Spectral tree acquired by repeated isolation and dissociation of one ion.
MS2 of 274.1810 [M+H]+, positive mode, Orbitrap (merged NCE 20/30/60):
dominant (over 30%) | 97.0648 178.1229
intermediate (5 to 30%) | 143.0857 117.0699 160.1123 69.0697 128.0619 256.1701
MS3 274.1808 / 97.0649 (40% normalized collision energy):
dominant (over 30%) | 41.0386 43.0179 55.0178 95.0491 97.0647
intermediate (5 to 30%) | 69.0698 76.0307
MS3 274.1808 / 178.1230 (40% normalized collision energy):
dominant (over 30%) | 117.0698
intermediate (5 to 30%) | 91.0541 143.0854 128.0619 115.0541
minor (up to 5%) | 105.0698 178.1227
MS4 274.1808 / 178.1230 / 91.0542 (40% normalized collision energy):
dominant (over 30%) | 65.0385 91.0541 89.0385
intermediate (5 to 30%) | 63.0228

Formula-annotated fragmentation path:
C17H24NO2+, minus C11H15NO gives C6H9O+
C17H24NO2+, minus C6H8O gives C11H16NO+, minus C4H9NO gives C7H7+
Which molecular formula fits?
C17H23NO2
Structural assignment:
CC1(C)CC1C(=O)NCC1CCC(c2ccccc2)O1
